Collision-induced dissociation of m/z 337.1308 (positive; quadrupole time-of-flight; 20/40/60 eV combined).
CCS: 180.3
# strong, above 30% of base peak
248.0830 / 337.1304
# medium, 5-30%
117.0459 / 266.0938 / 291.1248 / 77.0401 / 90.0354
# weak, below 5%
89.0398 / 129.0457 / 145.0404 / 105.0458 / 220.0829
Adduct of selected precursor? [M+H]+
Neutral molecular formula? C18H16N4O3
Assigned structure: CN(CC(=O)O)C(=O)c1nc(-c2ccccc2)n(-c2ccccc2)n1
